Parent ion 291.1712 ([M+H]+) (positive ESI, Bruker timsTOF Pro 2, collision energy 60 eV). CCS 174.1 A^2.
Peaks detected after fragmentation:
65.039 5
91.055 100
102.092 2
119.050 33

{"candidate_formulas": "C9H22N8OS (+0.7 ppm), C16H22N2O3 (+3.0 ppm), C15H27ClO3 (-3.3 ppm), C14H24F2N2S (+3.8 ppm), C13H26N2O3S (-8.6 ppm); 15 CHNOPSFCl formulas within 10 ppm", "formula": "C16H22N2O3", "smiles": "Cc1cccc(C(=O)NCCC(=O)N2CCOC(C)C2)c1"}
